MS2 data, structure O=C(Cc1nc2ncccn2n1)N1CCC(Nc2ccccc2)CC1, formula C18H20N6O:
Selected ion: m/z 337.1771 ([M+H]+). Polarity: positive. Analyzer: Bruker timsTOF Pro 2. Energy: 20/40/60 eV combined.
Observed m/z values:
mz	RA %	label
79.0293	13
84.0810	27	C5H10N+
106.0402	26
133.0512	40	C6H5N4+
161.0463	100	C7H5N4O+
177.1392	32	C11H17N2+
190.0726	5	C8H8N5O+
244.1198	18	C12H14N5O+
254.1043	5
319.1669	2	C18H19N6+
337.1780	39	C18H21N6O+
Collision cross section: 175.5
